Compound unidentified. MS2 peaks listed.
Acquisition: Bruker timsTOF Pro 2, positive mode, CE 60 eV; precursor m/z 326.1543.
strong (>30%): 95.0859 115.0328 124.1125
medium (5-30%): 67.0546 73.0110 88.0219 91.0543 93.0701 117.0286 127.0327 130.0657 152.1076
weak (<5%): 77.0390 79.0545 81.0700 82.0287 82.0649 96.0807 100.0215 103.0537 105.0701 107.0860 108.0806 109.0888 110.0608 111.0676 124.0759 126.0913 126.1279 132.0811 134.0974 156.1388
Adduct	[M+H]+
Formula	C15H23N3O3S
Smiles	COC(=O)C1(NCC(=O)Nc2nc(C)cs2)CCC(C)CC1
